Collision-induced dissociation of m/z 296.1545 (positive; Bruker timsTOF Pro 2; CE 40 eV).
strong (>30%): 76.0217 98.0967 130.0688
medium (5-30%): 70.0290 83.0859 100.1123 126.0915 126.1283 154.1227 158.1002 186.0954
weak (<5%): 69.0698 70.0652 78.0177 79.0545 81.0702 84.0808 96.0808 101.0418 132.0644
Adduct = [M+H]+
Neutral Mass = 295.1467
Precursor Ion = C13H22N5OS+
Fragments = 130.0688 C6H12NS+, 98.0967 C6H12N+, 76.0217 C2H6NS+
Formula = C13H21N5OS
Rdbe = 6
Groups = amide, thioether
Smiles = C=CCn1nnnc1SC(C)C(=O)N1CCCCCC1
Name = 1-(azepan-1-yl)-2-{[1-(prop-2-en-1-yl)-1H-1,2,3,4-tetrazol-5-yl]sulfanyl}propan-1-one
